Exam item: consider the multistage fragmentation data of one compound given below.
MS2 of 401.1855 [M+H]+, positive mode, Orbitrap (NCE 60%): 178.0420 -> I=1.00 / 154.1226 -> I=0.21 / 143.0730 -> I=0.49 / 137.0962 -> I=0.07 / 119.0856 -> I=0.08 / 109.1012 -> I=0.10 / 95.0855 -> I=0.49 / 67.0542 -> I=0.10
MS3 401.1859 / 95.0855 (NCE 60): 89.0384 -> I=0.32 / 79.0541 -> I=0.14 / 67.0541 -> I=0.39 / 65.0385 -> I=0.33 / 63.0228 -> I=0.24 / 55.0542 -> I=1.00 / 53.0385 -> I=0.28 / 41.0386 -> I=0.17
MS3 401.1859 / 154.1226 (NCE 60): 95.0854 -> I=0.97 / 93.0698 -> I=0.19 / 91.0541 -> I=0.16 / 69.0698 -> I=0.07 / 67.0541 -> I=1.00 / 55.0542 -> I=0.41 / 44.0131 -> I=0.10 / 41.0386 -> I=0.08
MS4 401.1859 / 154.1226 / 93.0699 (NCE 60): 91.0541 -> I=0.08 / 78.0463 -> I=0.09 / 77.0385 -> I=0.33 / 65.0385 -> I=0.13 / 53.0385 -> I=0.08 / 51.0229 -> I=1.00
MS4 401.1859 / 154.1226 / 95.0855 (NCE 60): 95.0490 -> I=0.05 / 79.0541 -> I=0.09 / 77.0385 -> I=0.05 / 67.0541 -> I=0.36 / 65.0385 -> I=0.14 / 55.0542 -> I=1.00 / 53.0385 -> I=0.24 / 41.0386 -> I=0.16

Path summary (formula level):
C20H26ClN6O+, minus C13H15ClN6O gives C7H11+
C20H26ClN6O+, minus C11H10ClN5 gives C9H16NO+, minus C2H7NO gives C7H9+
C20H26ClN6O+, minus C11H10ClN5 gives C9H16NO+, minus C2H5NO gives C7H11+
FORMULA: C20H25ClN6O
SMILES: O=C(CC1(Cn2cnnn2)CCCCC1)NCCc1c[nH]c2ccc(Cl)cc12
